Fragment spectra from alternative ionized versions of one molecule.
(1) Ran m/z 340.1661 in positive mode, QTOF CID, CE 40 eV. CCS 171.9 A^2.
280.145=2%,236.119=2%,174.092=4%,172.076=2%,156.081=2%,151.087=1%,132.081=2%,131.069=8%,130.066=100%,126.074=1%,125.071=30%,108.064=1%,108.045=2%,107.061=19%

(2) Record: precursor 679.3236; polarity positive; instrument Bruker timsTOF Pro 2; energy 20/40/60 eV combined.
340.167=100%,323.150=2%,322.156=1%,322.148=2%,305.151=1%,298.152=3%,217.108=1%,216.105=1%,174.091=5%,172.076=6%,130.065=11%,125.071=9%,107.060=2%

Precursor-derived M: 339.1588 from 340.1661 as [M+H]+, 339.1582 from 679.3236 as [2M+H]+.
Formula	C19H21N3O3
Fragments	from the [M+H]+ precursor, 174.092 C11H12NO+, 130.066 C9H8N+, 125.071 C6H9N2O+, 107.061 C6H7N2+
Smiles	CC(=O)N1CC(CCC(=O)Nc2cnccc2CO)c2ccccc21
Name	3-(1-acetyl-2,3-dihydro-1H-indol-3-yl)-N-[4-(hydroxymethyl)pyridin-3-yl]propanamide
